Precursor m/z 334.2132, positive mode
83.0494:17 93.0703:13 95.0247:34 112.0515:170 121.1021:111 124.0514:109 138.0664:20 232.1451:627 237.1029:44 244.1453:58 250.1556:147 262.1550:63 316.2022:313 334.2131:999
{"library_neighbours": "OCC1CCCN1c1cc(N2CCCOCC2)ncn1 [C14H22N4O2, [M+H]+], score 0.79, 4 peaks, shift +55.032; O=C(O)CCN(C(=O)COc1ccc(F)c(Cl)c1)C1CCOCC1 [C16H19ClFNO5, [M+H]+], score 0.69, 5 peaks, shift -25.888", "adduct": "[M+H]+", "formula": "C18H27N3O3", "fragments": "316.2022 C18H26N3O2+; 262.1550 C14H20N3O2+; 250.1556 C13H20N3O2+; 244.1453 C14H18N3O+; 232.1451 C13H18N3O+; 124.0514 C5H6N3O+; 121.1021 C9H13+; 95.0247 C4H3N2O+", "rdbe": "7", "smiles": "O=C(c1ccnn1C1CCOCC1)N1CCC(O)(C2CCC2)CC1", "instrument": "Bruker timsTOF Pro 2", "collision_energy": "20 eV", "ccs": "183.4"}
